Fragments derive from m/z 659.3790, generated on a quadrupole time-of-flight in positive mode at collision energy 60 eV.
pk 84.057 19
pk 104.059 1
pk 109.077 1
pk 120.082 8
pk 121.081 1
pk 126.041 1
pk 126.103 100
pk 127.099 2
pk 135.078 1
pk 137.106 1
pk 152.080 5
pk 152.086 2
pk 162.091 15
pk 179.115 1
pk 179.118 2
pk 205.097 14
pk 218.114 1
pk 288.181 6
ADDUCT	[2M+H]+
NEUTRAL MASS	329.1852
FORMULA	C17H23N5O2
PRECURSOR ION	C34H47N10O4+
GROUPS	amide, urea, benzene ring, pyrazole
SMILES	CC(=O)Nc1ccc(CCNC(=O)Nc2cnn(C(C)C)c2)cc1
